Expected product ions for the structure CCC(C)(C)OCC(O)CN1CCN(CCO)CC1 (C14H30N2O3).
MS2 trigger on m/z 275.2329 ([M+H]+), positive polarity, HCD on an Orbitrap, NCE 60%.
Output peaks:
71.085:100 = C5H11+
100.076:99 = C5H10NO+
70.065:96 = C4H8N+
205.155:80 = C9H21N2O3+
43.054:79 = C3H7+
88.076:71 = C4H10NO+
118.086:63 = C5H12NO2+
41.039:54 = C3H5+
